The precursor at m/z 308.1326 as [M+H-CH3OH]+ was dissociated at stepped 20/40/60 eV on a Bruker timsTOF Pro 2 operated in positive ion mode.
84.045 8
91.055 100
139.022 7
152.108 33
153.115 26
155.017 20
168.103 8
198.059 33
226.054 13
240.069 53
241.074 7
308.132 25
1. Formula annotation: C17H25NO4S
2. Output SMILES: COC1CCCC1C1COCCN1S(=O)(=O)c1ccccc1C
